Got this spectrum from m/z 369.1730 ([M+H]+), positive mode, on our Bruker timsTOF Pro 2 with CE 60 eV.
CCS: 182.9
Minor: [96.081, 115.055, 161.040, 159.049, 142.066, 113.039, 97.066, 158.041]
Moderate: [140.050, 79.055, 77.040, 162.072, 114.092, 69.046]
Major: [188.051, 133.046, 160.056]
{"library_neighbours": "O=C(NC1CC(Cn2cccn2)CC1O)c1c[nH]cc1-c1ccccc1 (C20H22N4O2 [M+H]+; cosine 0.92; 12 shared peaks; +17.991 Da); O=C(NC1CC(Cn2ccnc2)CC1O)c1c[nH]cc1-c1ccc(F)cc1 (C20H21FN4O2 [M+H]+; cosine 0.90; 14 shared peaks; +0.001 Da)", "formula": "C20H21FN4O2", "fragments": "188.051 C11H7FNO+, 162.072 C10H9FN+, 160.056 C10H7FN+, 114.092 C6H12NO+, 96.081 C6H10N+, 69.046 C3H5N2+", "smiles": "O=C(NC1CC(Cn2cccn2)CC1O)c1c[nH]cc1-c1ccccc1F"}
